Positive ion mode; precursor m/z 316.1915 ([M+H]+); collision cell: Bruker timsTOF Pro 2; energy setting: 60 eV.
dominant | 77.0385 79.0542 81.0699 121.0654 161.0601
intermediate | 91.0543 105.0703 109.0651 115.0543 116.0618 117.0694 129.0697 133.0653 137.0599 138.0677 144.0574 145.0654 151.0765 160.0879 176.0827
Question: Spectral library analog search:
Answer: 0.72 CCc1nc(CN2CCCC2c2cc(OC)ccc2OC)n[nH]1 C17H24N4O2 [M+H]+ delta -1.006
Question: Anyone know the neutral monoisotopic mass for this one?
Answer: 315.1834
Question: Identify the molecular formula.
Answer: C19H25NO3
Question: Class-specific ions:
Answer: 91.0543 = benzyl/tropylium, 77.0385 = phenyl
Question: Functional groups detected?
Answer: amide; methoxy; benzene ring; pyrrolidine
Question: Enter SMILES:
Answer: COc1cc(OC)cc(C2CCN(C(=O)C3C4CCCC43)C2)c1
